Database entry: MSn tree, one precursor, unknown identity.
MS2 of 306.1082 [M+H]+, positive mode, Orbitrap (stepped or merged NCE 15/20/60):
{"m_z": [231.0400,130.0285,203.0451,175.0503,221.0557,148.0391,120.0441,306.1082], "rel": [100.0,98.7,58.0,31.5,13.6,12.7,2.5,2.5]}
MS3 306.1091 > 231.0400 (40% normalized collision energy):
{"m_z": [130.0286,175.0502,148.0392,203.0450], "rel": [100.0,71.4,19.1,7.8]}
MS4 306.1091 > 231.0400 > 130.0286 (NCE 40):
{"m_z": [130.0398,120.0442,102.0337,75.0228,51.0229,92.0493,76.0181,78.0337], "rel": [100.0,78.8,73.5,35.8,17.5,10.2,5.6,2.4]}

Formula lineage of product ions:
C14H16N3O5+ -(C3H9NO)-> C11H7N2O4+ -(C3H3NO3)-> C8H4NO+
formula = C14H15N3O5
smiles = COCCNC(=O)Cn1nc(C(=O)O)c2ccccc2c1=O
